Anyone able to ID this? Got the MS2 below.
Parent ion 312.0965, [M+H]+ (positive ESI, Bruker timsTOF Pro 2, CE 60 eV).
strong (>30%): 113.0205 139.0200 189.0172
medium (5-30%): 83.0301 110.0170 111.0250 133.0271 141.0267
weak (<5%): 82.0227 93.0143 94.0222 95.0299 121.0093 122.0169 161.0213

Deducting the [M+H]+ adduct from the precursor gives 312.0965 - 1.0073 = 311.0892 Da.
Mass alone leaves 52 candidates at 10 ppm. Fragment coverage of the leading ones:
C11H13F4N3O3 -0.3 ppm, 100%
C9H10FN9O3 +0.5 ppm, 100%
C7H12F3N9S +1.2 ppm, 100%
C14H12F3N3O2 +3.4 ppm, 100%
C9H13ClF3N7 +6.2 ppm, 100%
The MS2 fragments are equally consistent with C14H12F3N3O2 and with C11H13F4N3O3; C14H12F3N3O2 is the formula (+3.4 ppm, RDBE 9).
Product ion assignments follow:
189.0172 C8H4F3O2+, loss of C6H9N3
139.0200 C7H4FO2+, loss of C7H9F2N3
133.0271 C6H4F3+, loss of C8H9N3O2
We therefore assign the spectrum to c12n[nH]cc1N(C(=O)c1cc(OC(F)F)ccc1F)CCC2, a compound of formula C14H12F3N3O2.
